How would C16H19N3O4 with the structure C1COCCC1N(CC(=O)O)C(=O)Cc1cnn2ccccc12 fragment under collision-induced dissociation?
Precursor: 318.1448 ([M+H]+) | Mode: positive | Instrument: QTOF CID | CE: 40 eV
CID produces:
abundant, over 30%:
131.0611 [C8H7N2+]
less abundant, 5 to 30%:
104.0493 [C7H6N+] 133.0763 [C8H9N2+] 159.0559 [C9H7N2O+] 177.0673
low abundance, up to 5%:
105.0566 152.0147 152.0195
